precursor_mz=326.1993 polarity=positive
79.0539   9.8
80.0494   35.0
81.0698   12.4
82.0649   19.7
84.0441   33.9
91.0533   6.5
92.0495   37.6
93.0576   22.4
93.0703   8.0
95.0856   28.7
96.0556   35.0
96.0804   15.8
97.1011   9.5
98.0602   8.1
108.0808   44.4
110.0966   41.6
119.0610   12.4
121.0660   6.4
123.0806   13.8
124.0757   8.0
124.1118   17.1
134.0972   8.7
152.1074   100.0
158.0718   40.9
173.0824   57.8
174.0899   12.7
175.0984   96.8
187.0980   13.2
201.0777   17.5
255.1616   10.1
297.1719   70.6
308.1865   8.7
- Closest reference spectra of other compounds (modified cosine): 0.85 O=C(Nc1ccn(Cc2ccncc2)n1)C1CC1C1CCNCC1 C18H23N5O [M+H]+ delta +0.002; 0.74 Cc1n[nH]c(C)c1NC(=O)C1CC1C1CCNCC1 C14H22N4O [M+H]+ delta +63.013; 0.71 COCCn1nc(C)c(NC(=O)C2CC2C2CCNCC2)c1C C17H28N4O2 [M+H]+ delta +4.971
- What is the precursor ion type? [M+H]+
- Formula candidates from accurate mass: C14H31NO5S (-0.8 ppm), C18H23N5O (+5.4 ppm), C17H27NO5 (+9.5 ppm); 20 CHNOPSFCl formulas within 10 ppm
- Based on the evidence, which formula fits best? C18H23N5O
- Annotated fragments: 297.1719 C17H21N4O+, 175.0984 C9H11N4+, 152.1074 C9H14NO+
- Proposed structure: N1CCC(C2CC2C(=O)Nc2cnn(Cc3ccncc3)c2)CC1
- Instrument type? Bruker timsTOF Pro 2
- CE: 40 eV
- Collision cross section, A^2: 174.8
